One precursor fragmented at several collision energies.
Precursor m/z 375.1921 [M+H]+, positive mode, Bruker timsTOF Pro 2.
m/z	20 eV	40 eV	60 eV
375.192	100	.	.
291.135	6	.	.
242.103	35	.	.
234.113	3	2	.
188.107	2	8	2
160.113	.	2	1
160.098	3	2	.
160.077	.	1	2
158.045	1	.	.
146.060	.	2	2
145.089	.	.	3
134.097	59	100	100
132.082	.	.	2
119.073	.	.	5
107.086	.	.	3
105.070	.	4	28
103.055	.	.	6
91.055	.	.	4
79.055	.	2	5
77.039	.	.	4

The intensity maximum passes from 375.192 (C20H27N2O5+) at low energy to 134.097 (C9H12N+) at high energy.
{"fragments": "242.103 C11H16NO5+, 134.097 C9H12N+, 105.070 C8H9+", "formula": "C20H26N2O5", "smiles": "C(=O)(C1CC(=O)N(c2cccc(C)c2C)C1)N(CC(=O)O)C1CCOCC1"}
